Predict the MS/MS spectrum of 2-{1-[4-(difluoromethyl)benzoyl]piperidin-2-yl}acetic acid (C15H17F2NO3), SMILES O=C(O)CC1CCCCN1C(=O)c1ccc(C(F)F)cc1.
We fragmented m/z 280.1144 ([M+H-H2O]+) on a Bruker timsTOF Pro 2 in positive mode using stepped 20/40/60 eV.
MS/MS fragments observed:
S [over 30%]: 127.035 [C7H5F2+], 155.031 [C8H5F2O+], 238.104 [C13H14F2NO+]. M [5 to 30%]: 101.020. W [up to 5%]: 107.030, 206.053 [C12H8F2O+], 280.113 [C15H16F2NO2+].
Ion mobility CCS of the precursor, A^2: 160.7
